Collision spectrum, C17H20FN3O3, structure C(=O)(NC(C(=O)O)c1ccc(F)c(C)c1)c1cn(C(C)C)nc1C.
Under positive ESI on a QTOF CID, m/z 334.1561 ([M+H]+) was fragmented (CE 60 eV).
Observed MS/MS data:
{109.0408, 100} {111.0610, 54} {138.0715, 26} {83.0604, 17} {139.0552, 8} {91.0548, 8} {68.0133, 8} {95.0295, 7} {136.0537, 7} {82.0286, 6}
{123.0609, 6} {126.0666, 5}
CCS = 189.9
